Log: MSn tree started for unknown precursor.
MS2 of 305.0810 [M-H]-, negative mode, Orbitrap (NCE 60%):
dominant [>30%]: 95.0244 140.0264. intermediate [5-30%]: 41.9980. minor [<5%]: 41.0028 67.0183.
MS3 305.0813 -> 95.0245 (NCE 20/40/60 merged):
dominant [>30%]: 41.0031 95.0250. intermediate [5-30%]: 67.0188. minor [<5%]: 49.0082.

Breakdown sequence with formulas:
C14H14ClN4O2- -(C10H11ClN2O)-> C4H3N2O-
Composition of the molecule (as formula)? C14H15ClN4O2
Elucidated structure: Cc1c(Cl)cccc1NC(=O)NCCn1ncccc1=O
